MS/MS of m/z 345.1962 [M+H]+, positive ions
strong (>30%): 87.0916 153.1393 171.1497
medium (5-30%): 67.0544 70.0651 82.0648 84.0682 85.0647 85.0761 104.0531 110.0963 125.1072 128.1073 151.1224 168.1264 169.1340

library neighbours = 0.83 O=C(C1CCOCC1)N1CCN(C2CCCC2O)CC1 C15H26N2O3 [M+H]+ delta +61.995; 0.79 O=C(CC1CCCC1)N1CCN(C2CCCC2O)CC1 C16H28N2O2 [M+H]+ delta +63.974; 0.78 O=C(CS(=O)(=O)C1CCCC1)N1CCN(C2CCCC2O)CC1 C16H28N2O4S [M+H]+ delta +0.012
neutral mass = 344.1882
formula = C15H28N4O3S
precursor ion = C15H29N4O3S+
smiles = CSCCC(NC(N)=O)C(=O)N1CCN(C2CCCC2O)CC1
name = {1-[4-(2-hydroxycyclopentyl)piperazin-1-yl]-4-(methylsulfanyl)-1-oxobutan-2-yl}urea
instrument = Bruker timsTOF Pro 2
collision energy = 60 eV
ccs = 178.8
